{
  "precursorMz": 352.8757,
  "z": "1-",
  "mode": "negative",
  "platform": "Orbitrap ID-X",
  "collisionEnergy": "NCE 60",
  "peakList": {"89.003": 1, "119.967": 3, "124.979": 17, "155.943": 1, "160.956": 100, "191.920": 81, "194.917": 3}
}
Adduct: [M-H]-. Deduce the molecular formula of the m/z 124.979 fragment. C6H2ClO-. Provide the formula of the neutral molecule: C12H6Cl4O2S. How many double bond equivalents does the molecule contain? 8. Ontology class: Aryl thioethers. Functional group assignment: phenol; benzene ring; aryl chloride. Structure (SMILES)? S(c1cc(Cl)cc(Cl)c1O)c1cc(Cl)cc(Cl)c1O. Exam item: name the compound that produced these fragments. bithionol.
